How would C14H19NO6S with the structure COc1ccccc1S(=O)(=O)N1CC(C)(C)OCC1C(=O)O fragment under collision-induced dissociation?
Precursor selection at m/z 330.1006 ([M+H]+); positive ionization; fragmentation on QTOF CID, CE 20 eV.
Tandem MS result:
major (>30%) at m/z 155.017 [C7H7O2S+]; 159.090 [C7H13NO3+]; 171.012 [C7H7O3S+]; 284.096 [C13H18NO4S+].
moderate (5-30%) at m/z 112.076 [C6H10NO+]; 113.084 [C6H11NO+]; 114.092 [C6H12NO+]; 128.072 [C6H10NO2+]; 158.082 [C7H12NO3+]; 230.049 [C9H12NO4S+]; 258.045 [C10H12NO5S+]; 330.101 [C14H20NO6S+].
CCS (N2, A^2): 163.1
